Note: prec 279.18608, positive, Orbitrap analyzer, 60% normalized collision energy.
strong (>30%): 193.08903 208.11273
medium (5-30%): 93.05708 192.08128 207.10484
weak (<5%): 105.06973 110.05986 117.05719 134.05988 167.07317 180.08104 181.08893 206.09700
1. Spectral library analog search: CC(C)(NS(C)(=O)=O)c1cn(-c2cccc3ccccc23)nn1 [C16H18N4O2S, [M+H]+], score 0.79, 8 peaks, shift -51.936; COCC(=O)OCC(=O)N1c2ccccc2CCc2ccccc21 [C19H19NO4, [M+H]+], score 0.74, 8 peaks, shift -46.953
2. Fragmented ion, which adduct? [M+H]+
3. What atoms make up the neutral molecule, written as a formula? C19H22N2
4. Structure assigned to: triprolidine
5. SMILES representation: c1cc(C(=CCN2CCCC2)c2ccccn2)ccc1C
